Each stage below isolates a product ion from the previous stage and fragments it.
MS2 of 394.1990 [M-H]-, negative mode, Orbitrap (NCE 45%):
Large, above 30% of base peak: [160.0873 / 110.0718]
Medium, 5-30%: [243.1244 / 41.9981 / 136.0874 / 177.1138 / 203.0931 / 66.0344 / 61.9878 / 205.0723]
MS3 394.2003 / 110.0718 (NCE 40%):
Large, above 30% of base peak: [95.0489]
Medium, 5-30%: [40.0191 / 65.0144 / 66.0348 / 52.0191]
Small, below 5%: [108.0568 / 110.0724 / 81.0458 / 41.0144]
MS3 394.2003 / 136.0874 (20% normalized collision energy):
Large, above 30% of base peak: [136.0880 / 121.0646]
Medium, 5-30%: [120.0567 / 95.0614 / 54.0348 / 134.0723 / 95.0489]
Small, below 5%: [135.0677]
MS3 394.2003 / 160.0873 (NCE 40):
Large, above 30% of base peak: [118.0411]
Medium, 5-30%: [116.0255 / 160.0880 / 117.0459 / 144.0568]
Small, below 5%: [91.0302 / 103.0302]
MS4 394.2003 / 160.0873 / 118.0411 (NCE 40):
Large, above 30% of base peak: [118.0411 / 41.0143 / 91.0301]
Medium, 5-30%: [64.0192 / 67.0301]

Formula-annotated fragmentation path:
C20H24N7O2-, minus C15H16N4O2 gives C5H8N3-
C20H24N7O2-, minus C13H14N4O2 gives C7H10N3-
C20H24N7O2-, minus C11H14N4O2 gives C9H10N3-, minus C3H6 gives C6H4N3-
1. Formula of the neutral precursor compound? C20H25N7O2
2. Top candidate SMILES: O=C(NC1CCCN(c2cc(C)nn2C)C1=O)c1cnc2c(cnn2C(C)C)c1
